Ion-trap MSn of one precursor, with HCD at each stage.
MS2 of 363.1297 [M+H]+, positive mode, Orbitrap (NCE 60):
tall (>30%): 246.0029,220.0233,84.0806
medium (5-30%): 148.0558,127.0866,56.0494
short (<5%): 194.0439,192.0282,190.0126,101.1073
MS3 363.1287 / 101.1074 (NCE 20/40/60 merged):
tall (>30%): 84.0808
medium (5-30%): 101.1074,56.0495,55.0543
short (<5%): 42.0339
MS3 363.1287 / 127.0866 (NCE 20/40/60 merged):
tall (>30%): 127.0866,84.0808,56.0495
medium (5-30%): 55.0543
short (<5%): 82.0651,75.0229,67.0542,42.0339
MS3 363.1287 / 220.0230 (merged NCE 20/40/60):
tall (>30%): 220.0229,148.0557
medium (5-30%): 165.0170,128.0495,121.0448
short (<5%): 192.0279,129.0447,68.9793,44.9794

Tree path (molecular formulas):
C17H20FN4O2S+, minus C12H7FN2O2S gives C5H13N2+
C17H20FN4O2S+, minus C11H9FN2OS gives C6H11N2O+
C17H20FN4O2S+, minus C6H13N3O gives C11H7FNOS+
Formula	C17H19FN4O2S
Class	Organoheterocyclic compounds > Thiophenes > Thiophene carboxylic acids and derivatives
Smiles	NC(=O)Nc1cc(-c2cccc(F)c2)sc1C(=O)NC1CCCNC1
